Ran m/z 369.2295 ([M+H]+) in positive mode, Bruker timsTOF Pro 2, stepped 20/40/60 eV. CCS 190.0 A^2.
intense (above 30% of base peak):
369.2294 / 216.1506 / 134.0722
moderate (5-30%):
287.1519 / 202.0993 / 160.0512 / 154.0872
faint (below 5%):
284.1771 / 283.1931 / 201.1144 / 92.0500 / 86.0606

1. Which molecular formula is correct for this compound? C21H28N4O2
2. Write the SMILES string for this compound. O=C(CCCNC(=O)C1CC1)Nc1nc2ccccc2n1C1CCCCC1
